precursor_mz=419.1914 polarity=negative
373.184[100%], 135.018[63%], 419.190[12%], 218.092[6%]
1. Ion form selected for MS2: [M+HCOO]-
2. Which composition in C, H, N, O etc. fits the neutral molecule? C17H25F3N4O2
3. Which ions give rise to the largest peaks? 373.184 C17H24F3N4O2-, 218.092 C9H11F3N3-, 135.018 C4H2F3N2-
4. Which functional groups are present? urea, piperidine, pyrazole, trifluoromethyl
5. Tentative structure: CC1(C)CC(NC(=O)N2CCC(n3ccc(C(F)(F)F)n3)CC2)CCO1
6. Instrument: Bruker timsTOF Pro 2
7. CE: stepped 20/40/60 eV
8. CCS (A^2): 201.6
